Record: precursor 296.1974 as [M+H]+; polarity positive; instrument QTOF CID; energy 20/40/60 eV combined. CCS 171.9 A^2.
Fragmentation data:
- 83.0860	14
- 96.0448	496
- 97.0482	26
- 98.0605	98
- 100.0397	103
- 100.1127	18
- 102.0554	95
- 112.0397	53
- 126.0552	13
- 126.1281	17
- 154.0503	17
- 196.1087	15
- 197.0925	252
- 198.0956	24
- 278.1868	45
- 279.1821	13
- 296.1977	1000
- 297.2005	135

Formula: C15H25N3O3
Groups: amide; tertiary amine; pyrrolidine
Smiles: c1nc(COCC(=O)NCCN2CCCC2(C)C)oc1C
